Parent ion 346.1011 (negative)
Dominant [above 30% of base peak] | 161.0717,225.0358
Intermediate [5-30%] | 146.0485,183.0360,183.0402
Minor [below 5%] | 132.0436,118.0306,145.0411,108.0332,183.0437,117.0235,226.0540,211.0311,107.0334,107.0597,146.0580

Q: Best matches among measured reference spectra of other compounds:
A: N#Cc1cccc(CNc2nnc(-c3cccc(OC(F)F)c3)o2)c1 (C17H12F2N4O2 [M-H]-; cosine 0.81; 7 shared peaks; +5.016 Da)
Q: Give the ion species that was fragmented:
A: [M-H]-
Q: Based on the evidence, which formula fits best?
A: C17H15F2N3O3
Q: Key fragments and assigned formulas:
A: 146.0485 C8H6N2O-; 145.0411 C8H5N2O-
Q: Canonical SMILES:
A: COc1cccc(CNc2nnc(-c3cccc(OC(F)F)c3)o2)c1
Q: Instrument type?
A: Bruker timsTOF Pro 2
Q: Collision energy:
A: 40 eV
Q: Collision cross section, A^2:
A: 186.5
